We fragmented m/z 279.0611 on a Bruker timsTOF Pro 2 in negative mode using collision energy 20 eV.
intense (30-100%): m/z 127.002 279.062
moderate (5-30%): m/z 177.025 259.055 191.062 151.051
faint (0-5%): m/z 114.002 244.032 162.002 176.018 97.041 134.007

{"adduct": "[M-H]-", "formula": "C13H13FN2O2S", "smiles": "Cc1cc(NC(=O)C(C)Sc2ccccc2F)on1"}
